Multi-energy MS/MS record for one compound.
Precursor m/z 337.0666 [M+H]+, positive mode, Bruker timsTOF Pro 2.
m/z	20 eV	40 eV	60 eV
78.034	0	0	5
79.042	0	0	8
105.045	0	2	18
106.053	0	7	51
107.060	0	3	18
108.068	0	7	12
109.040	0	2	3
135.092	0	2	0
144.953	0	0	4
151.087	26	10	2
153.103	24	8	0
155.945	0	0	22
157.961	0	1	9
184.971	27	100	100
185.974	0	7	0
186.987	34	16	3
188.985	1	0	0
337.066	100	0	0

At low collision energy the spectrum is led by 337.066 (C14H18BrN4O+); at high energy, 184.971 (C6H6BrN2+) takes over.
Q: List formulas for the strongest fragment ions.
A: 186.987 C6H8BrN2+; 184.971 C6H6BrN2+; 155.945 C5H3BrN+; 153.103 C8H13N2O+; 151.087 C8H11N2O+; 108.068 C6H8N2+; 107.060 C6H7N2+; 106.053 C6H6N2+
Q: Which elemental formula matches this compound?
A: C14H17BrN4O
Q: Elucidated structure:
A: Cn1cc(C2OCCC2CNc2cncc(Br)c2)cn1
